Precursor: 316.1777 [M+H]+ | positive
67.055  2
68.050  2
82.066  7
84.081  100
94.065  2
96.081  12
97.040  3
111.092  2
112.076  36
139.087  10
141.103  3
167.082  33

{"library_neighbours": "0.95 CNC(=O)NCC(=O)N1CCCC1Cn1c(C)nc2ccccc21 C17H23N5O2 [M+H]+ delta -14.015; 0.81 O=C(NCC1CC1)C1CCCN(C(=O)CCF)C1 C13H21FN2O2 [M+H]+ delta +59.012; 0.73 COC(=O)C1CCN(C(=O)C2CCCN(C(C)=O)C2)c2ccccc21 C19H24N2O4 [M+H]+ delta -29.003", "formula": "C16H21N5O2", "precursor_ion": "C16H22N5O2+", "fragments": "167.082 C8H11N2O2+, 139.087 C7H11N2O+, 112.076 C6H10NO+, 96.081 C6H10N+, 84.081 C5H10N+, 82.066 C5H8N+", "groups": "amide; urea; benzene ring; pyrrolidine; imidazole", "smiles": "CNC(=O)NCC(=O)N1CCCC1Cn1cnc2ccccc21", "instrument": "Bruker timsTOF Pro 2", "collision_energy": "60 eV", "ccs": "167.8"}
